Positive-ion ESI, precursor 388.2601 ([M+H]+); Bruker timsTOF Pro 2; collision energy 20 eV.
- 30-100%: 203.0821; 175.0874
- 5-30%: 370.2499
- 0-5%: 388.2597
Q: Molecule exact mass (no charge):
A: 387.2522
Q: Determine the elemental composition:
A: C22H33N3O3
Q: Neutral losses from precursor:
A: H2O (water) to 370.2499
Q: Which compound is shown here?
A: (2S)-N-[(4-tert-butyl-1-hydroxycyclohexyl)methyl]-1-(pyridine-2-carbonyl)pyrrolidine-2-carboxamide
Q: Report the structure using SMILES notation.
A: O=C(c1ccccn1)N1CCCC1C(=O)NCC1(O)CCC(C(C)(C)C)CC1
